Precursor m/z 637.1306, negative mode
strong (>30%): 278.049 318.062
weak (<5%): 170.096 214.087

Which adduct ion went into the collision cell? [2M-H]-
Write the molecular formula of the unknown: C13H15F2NO4S
Structure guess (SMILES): CC1(NS(=O)(=O)Cc2ccc(C(=O)O)cc2)CC(F)(F)C1
Which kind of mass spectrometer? Bruker timsTOF Pro 2
Energy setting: 40 eV
Collision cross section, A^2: 225.6
